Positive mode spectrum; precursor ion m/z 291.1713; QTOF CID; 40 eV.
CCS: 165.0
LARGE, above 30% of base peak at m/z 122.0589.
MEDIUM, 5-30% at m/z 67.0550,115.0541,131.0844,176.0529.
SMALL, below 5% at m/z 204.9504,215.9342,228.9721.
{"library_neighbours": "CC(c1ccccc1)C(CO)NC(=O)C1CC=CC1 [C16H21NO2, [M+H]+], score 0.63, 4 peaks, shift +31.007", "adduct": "[M+H-H2O]+", "formula": "C16H24N2O4", "precursor_ion": "C16H23N2O3+", "fragments": "122.0589 C7H8NO+; 67.0550 C5H7+", "groups": "carboxylic acid; amide; methoxy", "smiles": "c1(C(=O)NC(C(=O)O)C2CCCC(OC)C2)ccc(C)n1C"}
